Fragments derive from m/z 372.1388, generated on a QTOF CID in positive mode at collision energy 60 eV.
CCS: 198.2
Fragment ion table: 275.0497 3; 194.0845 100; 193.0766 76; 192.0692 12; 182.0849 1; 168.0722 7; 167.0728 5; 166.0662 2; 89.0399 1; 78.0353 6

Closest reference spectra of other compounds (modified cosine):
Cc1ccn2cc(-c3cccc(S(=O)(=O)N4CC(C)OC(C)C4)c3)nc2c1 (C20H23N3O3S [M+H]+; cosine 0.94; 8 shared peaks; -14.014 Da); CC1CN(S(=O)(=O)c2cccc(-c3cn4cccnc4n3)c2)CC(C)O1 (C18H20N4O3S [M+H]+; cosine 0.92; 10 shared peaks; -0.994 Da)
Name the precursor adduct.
[M+H]+
Possible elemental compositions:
C19H21N3O3S (+3.1 ppm), C10H26N7O2PS2 (-3.2 ppm), C18H23ClFNO4 (+4.2 ppm), C14H26ClNO8 (-8.5 ppm); 93 CHNOPSFCl formulas within 10 ppm
Predicted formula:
C19H21N3O3S
Which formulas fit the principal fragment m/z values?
193.0766 C13H9N2+, 78.0353 C5H4N+
Which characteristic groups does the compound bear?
sulfonamide; benzene ring; pyridine; morpholine; imidazole
Molecular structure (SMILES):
CC1CN(S(=O)(=O)c2cccc(-c3cn4ccccc4n3)c2)CC(C)O1
